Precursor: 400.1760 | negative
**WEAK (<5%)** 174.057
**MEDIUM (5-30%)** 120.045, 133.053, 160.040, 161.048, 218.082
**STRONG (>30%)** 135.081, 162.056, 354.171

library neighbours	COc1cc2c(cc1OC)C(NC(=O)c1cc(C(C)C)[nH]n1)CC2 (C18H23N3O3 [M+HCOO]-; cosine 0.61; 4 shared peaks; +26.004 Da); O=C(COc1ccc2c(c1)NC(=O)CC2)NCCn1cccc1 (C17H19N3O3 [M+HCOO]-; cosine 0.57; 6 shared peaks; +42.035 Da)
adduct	[M+HCOO]-
neutral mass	355.1784
candidate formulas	C21H25NO4 (-1.6 ppm), C19H24F3NO2 (+5.3 ppm), C12H30N5O3PS (-8.2 ppm), C16H31ClFNO2S (+8.4 ppm), C11H24ClF2N9 (-9.4 ppm); 44 CHNOPSFCl formulas within 10 ppm
formula	C21H25NO4
fragments	354.171 C21H24NO4-; 218.082 C12H12NO3-; 162.056 C9H8NO2-; 161.048 C9H7NO2-; 160.040 C9H6NO2-; 135.081 C9H11O-; 133.053 C8H7NO-; 120.045 C7H6NO-
groups	lactam; alcohol; benzene ring
smiles	C(Oc1ccc2c(c1)NC(=O)CC2)C(O)COc1ccccc1C(C)C
instrument	Bruker timsTOF Pro 2
collision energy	stepped 20/40/60 eV
ccs	213.2
